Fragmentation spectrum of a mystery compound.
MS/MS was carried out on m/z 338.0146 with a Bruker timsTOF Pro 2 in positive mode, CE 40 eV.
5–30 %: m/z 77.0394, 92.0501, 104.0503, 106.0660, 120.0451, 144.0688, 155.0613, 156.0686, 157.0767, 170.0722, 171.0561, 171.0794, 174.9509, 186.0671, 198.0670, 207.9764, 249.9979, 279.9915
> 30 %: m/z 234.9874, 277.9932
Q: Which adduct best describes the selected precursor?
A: [M+H]+
Q: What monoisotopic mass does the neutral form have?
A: 337.0062
Q: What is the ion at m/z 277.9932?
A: C11H9BrN3O+
Q: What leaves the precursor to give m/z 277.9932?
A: C2H4O2
Q: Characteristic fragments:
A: 77.0394 = phenyl
Q: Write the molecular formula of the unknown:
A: C13H12BrN3O3
Q: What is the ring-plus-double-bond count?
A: 9
Q: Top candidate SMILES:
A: COC(=O)CNc1cccc(Oc2ncc(Br)cn2)c1
